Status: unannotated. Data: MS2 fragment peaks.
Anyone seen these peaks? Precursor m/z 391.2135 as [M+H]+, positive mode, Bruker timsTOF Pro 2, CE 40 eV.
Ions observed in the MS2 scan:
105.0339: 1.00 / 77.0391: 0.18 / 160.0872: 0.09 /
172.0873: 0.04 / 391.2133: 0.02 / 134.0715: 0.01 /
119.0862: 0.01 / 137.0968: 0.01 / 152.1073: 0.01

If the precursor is [M+H]+, then M = 391.2135 - 1.0073 = 390.2062 Da.
With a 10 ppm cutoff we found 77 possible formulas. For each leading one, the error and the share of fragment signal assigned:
C16H26N10S -0.1 ppm, 100%
C20H27FN4O3 -1.3 ppm, 100%
C23H26N4O2 +1.7 ppm, 100%
C21H31N2O3P -2.6 ppm, 100%
C23H26N4O2 and C16H26N10S tie on the fragments. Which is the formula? C23H26N4O2 (+1.7 ppm, RDBE 13).
Main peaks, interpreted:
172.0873 C10H10N3+, loss of C13H17NO2
160.0872 C9H10N3+, loss of C14H17NO2
105.0339 C7H5O+, loss of C16H22N4O; benzoyl
77.0391 C6H5+, loss of C17H22N4O2; phenyl
Conclusion: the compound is N1(C(=O)c2ccccc2)CCC(C2OCCC2Nc2nc(C)ccc2C#N)CC1, formula C23H26N4O2.
